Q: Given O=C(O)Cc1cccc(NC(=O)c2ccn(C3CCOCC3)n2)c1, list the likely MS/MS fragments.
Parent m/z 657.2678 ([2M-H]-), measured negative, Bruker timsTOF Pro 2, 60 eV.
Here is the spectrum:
132.0452[8] <C8H6NO->
200.0832[6] <C11H10N3O->
284.1406[100] <C16H18N3O2->
Ion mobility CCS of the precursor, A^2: 248.7
